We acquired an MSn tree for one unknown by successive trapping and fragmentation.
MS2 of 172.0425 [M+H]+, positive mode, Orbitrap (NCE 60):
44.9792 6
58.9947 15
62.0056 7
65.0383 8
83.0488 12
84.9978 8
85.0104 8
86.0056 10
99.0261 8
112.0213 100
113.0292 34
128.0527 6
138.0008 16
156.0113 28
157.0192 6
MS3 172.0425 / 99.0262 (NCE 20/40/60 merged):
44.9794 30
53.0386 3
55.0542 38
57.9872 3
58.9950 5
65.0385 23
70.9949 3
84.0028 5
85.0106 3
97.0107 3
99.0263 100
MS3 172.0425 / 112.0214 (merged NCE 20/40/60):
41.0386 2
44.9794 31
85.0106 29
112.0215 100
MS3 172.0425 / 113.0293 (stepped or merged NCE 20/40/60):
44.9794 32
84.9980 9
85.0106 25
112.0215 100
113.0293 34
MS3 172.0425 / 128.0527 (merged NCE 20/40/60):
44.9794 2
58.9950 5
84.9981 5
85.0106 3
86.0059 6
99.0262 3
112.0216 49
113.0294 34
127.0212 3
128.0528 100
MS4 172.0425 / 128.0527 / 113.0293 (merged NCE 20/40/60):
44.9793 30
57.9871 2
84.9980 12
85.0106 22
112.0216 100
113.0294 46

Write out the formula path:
C7H10NO2S+, minus C2H4O2 gives C5H6NS+
C7H10NO2S+, minus C2H3O2 gives C5H7NS+
C7H10NO2S+, minus CO2 gives C6H10NS+, minus CH3 gives C5H7NS+
Formula: C7H9NO2S. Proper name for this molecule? 4-Isopropylthiazole-5-carboxylic acid. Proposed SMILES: CC(C)c1ncsc1C(=O)O.
